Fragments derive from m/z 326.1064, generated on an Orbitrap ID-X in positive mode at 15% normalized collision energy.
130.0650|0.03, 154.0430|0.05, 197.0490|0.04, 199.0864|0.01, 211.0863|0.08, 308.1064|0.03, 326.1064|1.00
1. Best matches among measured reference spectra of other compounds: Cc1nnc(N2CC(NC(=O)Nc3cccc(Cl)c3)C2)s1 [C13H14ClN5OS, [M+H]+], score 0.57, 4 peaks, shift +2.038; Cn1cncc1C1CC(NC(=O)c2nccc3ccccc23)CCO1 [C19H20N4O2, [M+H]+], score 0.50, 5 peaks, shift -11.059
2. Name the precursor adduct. [M+H]+
3. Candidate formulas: C15H17ClFN3O2 (-0.6 ppm), C16H15N5OS (-1.9 ppm), C11H15F4N5S (+2.1 ppm), C18H16ClN3O (+2.9 ppm), C9H17F5N3O2P (+3.9 ppm); 27 CHNOPSFCl formulas within 5 ppm
4. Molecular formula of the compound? C16H15N5OS
5. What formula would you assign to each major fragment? 211.0863 C13H11N2O+; 197.0490 C7H9N4OS+; 154.0430 C6H8N3S+; 130.0650 C9H8N+
6. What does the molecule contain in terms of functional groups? amide; benzene ring; pyridine
7. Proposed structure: Cc1nnc(N2CC(NC(=O)c3ccc4ccccc4n3)C2)s1
8. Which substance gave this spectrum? N-[1-(5-Methyl-1,3,4-thiadiazol-2-yl)azetidin-3-yl]quinoline-2-carboxamide
